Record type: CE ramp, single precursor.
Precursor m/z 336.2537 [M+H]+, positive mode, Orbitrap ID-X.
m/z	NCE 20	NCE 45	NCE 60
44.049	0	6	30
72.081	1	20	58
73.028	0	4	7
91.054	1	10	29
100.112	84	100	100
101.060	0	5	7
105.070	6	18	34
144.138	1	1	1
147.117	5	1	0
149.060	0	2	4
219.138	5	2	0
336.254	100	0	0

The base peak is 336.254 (C20H34NO3+) when the collision energy is low and 100.112 (C6H14N+) when it is high.
FRAGMENTS	105.070 C8H9+; 100.112 C6H14N+; 91.054 C7H7+; 72.081 C4H10N+; 44.049 C2H6N+
FORMULA	C20H33NO3
CLASS	Phenylpropanes
NAME	Oxeladin
SMILES	CCN(CC)CCOCCOC(=O)C(CC)(CC)c1ccccc1
